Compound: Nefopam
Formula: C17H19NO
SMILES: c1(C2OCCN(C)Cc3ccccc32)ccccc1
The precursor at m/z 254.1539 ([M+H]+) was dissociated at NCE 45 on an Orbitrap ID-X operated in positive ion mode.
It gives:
Ion m/z	Int.
45.0334	27
74.0598	35
91.0540	28
103.0541	21
115.0542	27
132.0807	41
141.0698	35
153.0699	96
165.0701	261
166.0778	954
178.0781	70
179.0857	635
181.1014	999
210.1283	23
254.1546	119
